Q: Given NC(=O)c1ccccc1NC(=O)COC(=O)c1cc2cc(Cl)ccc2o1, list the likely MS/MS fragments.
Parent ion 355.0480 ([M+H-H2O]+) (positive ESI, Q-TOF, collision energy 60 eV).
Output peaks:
77.0401 10 <C6H5+> | 91.0548 2 <C7H7+> | 102.0343 26 <C7H4N+>
104.0503 6 <C7H6N+> | 105.0340 6 <C7H5O+> | 123.0000 100 <C7H4Cl+>
129.0460 19 | 130.0296 10 <C8H4NO+> | 130.0410 6
132.0453 39 <C8H6NO+> | 178.9903 43 <C9H4ClO2+>
